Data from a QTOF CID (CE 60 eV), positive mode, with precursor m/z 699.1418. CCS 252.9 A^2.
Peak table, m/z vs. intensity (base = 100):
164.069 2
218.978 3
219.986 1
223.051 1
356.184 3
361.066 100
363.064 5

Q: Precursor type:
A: [2M+Na]+
Q: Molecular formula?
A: C15H18N2O3S2
Q: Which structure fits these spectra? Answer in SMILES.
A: CC(SCc1cc(-c2cccs2)on1)C(=O)N1CCOCC1
